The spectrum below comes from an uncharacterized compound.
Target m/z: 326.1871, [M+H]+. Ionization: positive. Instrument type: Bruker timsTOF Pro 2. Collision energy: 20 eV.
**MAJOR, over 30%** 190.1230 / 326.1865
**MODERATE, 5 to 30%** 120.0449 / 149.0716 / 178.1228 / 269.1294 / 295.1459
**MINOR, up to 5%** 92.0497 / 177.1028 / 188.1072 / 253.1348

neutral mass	325.1790
precursor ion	C19H24N3O2+
fragments	190.1230 C12H16NO+; 178.1228 C11H16NO+; 120.0449 C7H6NO+
formula	C19H23N3O2
rdbe	10
groups	amide, tertiary amine, benzene ring, pyridine, morpholine
smiles	Cc1ncccc1C(=O)NCC1OCCN(C)C1c1ccccc1
